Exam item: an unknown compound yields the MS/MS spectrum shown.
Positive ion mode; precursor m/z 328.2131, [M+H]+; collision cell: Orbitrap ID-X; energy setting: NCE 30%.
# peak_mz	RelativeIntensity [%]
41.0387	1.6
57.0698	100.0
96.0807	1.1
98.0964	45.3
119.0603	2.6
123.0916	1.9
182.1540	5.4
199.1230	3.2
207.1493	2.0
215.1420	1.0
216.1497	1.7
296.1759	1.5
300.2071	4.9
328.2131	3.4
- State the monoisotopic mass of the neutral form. 327.2059
- What's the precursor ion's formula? C18H26N5O+
- Assigned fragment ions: 182.1540 C11H20NO+; 98.0964 C6H12N+; 57.0698 C4H9+
- Which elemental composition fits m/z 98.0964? C6H12N+
- Which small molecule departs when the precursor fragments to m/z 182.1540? C7H6N4
- Structurally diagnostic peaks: 57.0698 = butyl cation
- Which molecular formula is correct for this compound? C18H25N5O
- how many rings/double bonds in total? 9
- Which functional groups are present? amide; pyridine; piperidine
- Propose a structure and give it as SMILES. CC(C)(C)C(=O)N1CCC(Cn2cc(-c3ccccn3)nn2)CC1
